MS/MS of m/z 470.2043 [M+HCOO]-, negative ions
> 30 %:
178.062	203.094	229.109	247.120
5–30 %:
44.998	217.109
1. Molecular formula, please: C22H27N5O4
2. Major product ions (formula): 247.120 C12H15N4O2-, 229.109 C12H13N4O-, 203.094 C10H11N4O-
3. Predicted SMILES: CCOc1ccc(NC(=O)Cn2c(N3CCOCC3)nc3cc(C)n(C)c3c2=O)cc1
4. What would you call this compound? 2-[5,6-DIMETHYL-2-(MORPHOLIN-4-YL)-4-OXO-3H,4H,5H-PYRROLO[3,2-D]PYRIMIDIN-3-YL]-N-(4-ETHOXYPHENYL)ACETAMIDE
5. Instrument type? Orbitrap ID-X
6. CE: NCE 60
